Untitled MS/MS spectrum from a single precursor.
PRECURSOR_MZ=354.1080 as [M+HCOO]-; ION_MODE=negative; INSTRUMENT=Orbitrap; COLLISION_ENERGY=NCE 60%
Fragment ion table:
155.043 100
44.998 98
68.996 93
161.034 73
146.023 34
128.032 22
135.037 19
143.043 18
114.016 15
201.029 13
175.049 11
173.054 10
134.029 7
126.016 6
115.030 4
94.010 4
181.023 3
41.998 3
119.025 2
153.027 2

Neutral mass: 309.1089
Best-matching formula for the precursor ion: C16H15F3N3O3-
Assigned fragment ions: 201.029 C8H4F3N2O-; 161.034 C6H4F3N2-; 155.043 C7H5F2N2-; 146.023 C6H3F3N-; 143.043 C6H5F2N2-; 135.037 C7H4FN2-; 128.032 C6H4F2N-; 68.996 CF3-
Write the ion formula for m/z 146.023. C6H3F3N-
Lost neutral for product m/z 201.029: C8H11NO2
Empirical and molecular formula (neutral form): C15H14F3N3O
Ring/double-bond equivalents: 9
Which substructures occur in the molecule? amide; benzene ring; pyridine; trifluoromethyl
Identify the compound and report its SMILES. O=C(CNc1ccc(C(F)(F)F)cn1)NCc1ccccc1
